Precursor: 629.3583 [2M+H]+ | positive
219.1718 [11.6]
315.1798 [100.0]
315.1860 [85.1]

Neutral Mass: 314.1743
Formula: C17H22N4O2
Precursor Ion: C34H45N8O4+
Fragments: 315.1798 C17H23N4O2+
Instrument: Bruker timsTOF Pro 2
Collision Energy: 20 eV
Ccs: 264.5
